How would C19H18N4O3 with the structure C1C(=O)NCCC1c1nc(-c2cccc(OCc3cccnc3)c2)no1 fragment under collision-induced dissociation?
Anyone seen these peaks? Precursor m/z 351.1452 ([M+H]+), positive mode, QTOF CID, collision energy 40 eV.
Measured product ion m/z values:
{351.146, 5}[C19H19N4O3+] {226.098, 6}[C13H12N3O+] {126.055, 5} {98.060, 8}[C5H8NO+] {93.058, 100}[C6H7N+] {92.050, 12}[C6H6N+]
Collision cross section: 176.6
